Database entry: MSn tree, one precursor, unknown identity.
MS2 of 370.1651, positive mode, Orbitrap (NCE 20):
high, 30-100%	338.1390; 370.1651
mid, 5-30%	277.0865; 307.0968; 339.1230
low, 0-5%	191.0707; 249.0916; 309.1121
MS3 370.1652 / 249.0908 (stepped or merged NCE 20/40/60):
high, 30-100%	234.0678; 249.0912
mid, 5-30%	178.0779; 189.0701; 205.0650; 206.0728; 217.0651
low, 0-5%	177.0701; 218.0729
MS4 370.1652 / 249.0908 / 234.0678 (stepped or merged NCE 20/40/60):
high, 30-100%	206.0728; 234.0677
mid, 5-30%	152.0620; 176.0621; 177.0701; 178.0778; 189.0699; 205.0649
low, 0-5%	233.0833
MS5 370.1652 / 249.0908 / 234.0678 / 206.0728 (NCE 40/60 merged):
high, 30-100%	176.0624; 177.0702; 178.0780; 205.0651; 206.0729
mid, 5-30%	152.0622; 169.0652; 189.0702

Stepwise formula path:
C21H24NO5+, minus C4H11NO3 gives C17H13O2+, minus CH3 gives C16H10O2+, minus CO gives C15H10O+
ADDUCT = [M+H]+
FORMULA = C21H23NO5
SMILES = COc1cc2c(cc1O)C1(OC)Cc3ccc4c(c3C1N(C)CC2)OCO4
